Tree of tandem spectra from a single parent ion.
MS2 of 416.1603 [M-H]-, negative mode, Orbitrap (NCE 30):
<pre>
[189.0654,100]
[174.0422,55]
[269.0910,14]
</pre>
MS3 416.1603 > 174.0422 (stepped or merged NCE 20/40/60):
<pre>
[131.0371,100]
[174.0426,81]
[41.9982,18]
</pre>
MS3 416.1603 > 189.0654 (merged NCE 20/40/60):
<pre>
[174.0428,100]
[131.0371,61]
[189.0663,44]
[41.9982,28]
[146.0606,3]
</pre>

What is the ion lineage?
C24H22N3O4- -(C15H16NO2)-> C9H6N2O2-
Q: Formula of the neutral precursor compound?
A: C24H23N3O4
Q: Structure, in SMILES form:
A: COc1ccc2cc(C(=O)NC(Cc3ccccc3)C(=O)NCc3ccco3)[nH]c2c1
